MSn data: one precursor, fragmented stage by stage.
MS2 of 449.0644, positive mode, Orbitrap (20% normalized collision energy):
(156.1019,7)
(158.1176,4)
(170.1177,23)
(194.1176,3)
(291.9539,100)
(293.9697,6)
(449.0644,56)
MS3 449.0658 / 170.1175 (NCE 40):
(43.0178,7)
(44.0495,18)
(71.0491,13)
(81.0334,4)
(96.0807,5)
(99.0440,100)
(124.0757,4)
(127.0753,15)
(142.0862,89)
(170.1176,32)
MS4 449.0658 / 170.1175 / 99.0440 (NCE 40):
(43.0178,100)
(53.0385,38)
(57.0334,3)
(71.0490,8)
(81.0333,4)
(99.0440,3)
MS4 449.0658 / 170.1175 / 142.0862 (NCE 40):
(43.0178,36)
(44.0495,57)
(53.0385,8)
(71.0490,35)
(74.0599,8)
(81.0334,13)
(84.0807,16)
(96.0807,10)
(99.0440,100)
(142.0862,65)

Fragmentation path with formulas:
C19H22BrN4O2S+, minus C10H6BrN3S gives C9H16NO2+, minus C4H9N gives C5H7O2+
C19H22BrN4O2S+, minus C10H6BrN3S gives C9H16NO2+, minus C2H4 gives C7H12NO2+
1. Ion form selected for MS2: [M+H]+
2. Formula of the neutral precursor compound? C19H21BrN4O2S
3. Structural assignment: CCOC(=O)C1CCCN(Cc2cn3c(-c4ccc(Br)cc4)nnc3s2)C1
